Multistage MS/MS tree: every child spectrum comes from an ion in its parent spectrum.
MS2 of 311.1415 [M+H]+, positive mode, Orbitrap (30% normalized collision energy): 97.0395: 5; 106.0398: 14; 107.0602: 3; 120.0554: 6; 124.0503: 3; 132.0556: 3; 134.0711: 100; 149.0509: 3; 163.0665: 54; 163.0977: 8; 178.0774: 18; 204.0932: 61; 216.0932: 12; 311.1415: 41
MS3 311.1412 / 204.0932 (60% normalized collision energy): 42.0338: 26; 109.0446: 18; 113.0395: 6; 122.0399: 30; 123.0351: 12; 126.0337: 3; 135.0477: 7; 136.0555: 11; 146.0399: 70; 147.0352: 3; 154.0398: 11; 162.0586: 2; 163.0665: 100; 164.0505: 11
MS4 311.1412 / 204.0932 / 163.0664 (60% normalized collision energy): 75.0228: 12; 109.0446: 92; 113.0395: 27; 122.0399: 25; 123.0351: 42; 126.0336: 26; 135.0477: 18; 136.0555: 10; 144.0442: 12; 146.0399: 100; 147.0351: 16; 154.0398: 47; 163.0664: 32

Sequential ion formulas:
C16H16FN6+, minus C5H5N3 gives C11H11FN3+, minus C2H3N gives C9H8FN2+
Deduce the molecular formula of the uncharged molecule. C16H15FN6. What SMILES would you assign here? CN(c1ncnc2ccc(F)cc12)C1CN(c2cnccn2)C1.
